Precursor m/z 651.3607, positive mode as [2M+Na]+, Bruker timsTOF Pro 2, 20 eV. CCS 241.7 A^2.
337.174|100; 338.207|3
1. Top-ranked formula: C16H22N6O
2. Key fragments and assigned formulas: 337.174 C16H22N6NaO+
